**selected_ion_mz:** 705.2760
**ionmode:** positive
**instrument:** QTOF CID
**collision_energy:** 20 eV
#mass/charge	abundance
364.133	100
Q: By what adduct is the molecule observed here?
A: [2M+Na]+
Q: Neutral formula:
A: C20H20FNO3
